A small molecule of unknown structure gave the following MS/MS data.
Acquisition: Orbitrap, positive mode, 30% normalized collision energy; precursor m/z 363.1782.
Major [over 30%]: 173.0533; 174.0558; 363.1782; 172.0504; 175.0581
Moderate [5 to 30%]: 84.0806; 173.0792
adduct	[M+Na]+
formula	C19H24N4O2
smiles	O=C(NC1CCOC2(CCCCC2)C1)c1cccnc1-n1cccn1
